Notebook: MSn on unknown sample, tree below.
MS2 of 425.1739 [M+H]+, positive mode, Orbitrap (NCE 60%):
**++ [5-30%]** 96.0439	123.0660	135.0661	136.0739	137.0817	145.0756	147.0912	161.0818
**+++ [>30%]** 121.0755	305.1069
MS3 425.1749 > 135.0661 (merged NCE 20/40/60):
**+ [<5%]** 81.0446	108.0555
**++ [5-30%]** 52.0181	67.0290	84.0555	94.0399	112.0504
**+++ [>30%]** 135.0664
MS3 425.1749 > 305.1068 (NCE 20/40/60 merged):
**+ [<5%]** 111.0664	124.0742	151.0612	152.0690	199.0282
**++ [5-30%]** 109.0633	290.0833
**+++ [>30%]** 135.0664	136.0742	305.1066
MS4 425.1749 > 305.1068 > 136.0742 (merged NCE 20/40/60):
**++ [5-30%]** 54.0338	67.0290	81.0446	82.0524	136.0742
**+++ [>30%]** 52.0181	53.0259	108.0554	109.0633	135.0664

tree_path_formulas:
C21H25N6O2S+ -(C15H18N2O2S)-> C6H7N4+
C21H25N6O2S+ -(C7H8N2)-> C14H17N4O2S+ -(C8H9O2S)-> C6H8N4+
1. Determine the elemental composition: C21H24N6O2S
2. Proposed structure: CCc1ccc(S(=O)(=O)c2cnc(N3CCN(c4ccccn4)CC3)nc2N)cc1
3. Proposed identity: 5-(4-ETHYLBENZENESULFONYL)-2-[4-(PYRIDIN-2-YL)PIPERAZIN-1-YL]PYRIMIDIN-4-AMINE
